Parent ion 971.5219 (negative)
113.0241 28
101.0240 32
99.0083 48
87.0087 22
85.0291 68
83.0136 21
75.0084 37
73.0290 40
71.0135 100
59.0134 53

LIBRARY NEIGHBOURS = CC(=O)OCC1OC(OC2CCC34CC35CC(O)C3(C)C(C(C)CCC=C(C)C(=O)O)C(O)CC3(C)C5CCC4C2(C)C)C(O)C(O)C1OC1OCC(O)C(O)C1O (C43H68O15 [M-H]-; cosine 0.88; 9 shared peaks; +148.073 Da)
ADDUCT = [M+HCOO]-
FORMULA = C48H78O17
CLASS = Lipids and lipid-like molecules > Prenol lipids > Terpene glycosides
NP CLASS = Terpenoids / Triterpenoids / Oleanane triterpenoids
SMILES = CC1OC(OC2C(OC3C(OC4CCC5(C)C(CCC6(C)C5CC=C5C7CC(C)(C)CC(O)C7(C)CCC56C)C4(C)C)OC(C(=O)O)C(O)C3O)OC(CO)C(O)C2O)C(O)C(O)C1O
REPORTED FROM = Pueraria montana, Abrus precatorius
INSTRUMENT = Orbitrap ID-X
COLLISION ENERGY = NCE 15/20/60 merged
